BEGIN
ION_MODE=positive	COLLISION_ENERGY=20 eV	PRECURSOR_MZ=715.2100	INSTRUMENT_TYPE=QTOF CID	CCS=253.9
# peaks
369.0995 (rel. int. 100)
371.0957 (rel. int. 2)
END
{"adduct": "[2M+Na]+", "formula": "C16H18N4O3S", "fragments": "369.0995 C16H18N4NaO3S+", "rdbe": "10"}
